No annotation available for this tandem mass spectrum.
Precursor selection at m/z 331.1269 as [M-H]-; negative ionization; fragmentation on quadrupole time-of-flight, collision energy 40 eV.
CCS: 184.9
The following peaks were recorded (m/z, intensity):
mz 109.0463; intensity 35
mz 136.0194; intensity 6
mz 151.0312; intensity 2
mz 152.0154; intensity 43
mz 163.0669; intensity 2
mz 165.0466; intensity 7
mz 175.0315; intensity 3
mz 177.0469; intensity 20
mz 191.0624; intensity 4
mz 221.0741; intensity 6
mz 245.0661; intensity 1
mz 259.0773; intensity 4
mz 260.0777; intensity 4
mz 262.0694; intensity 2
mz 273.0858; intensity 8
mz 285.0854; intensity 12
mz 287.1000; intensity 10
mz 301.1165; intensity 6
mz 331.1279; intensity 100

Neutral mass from [M-H]-: 331.1269 + 1.0073 = 332.1342 Da.
formula_candidates=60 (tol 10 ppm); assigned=C18H18F2N2O2; error=+1.6 ppm; rdbe=10
Breaking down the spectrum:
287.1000 C16H13F2N2O-, loss of C2H4O
285.0854 C16H11F2N2O-, loss of C2H6O
273.0858 C15H11F2N2O-, loss of C3H6O
177.0469 C9H6FN2O-, loss of C9H11FO
109.0463 C7H6F-, loss of C11H11FN2O2
The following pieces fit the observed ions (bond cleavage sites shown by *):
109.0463 *c1ccc(F)c(C)c1
This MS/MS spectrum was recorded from Cc1cc(C(=O)Nc2cc(F)cc(N3CCOCC3)c2)ccc1F, which has the formula C18H18F2N2O2.
